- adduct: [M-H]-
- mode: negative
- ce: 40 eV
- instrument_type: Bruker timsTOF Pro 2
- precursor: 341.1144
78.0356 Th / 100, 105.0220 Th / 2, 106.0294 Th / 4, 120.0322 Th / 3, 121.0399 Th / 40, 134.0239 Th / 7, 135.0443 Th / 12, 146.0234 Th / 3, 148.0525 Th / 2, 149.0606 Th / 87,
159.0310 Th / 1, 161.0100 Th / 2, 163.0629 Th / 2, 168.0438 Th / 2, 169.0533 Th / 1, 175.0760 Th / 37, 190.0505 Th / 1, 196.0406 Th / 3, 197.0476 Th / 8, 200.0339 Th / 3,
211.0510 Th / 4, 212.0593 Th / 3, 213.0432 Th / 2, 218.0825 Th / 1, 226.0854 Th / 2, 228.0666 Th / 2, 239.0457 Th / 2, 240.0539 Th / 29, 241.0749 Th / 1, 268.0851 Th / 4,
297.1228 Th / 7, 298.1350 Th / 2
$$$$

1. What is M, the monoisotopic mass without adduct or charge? 342.1216
2. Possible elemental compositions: C18H18N2O5 (+0.3 ppm), C13H19ClF4N4 (-5.1 ppm), C12H23ClN2O7 (+6.7 ppm); 80 CHNOPSFCl formulas within 10 ppm
3. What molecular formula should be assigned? C18H18N2O5
4. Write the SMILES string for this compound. CCC(NC(=O)c1cccc(C(=O)O)n1)c1ccc2c(c1)OCCO2
